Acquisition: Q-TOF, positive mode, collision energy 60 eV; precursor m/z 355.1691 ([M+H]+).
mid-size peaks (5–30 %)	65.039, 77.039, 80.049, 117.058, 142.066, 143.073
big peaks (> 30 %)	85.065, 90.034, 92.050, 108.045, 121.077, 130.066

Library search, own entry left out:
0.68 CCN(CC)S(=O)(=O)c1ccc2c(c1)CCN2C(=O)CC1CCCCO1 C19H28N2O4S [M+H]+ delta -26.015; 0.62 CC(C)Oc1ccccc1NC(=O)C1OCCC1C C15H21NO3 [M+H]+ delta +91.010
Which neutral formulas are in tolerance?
C17H23F5O2 (0.0 ppm), C17H26N2O4S (+1.4 ppm), C19H28Cl2N2 (-3.2 ppm); 60 CHNOPSFCl formulas within 10 ppm
Empirical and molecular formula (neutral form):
C17H26N2O4S
Substructures:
amide, methoxy, sulfonamide, benzene ring
Can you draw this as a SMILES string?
COC1(CC(=O)Nc2ccc(S(=O)(=O)N(C)C(C)C)cc2)CCC1
